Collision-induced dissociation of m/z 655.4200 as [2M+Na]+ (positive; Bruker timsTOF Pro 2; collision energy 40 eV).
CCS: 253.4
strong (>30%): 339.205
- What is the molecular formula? C19H28N2O2
- Interpreted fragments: 339.205 C19H28N2NaO2+
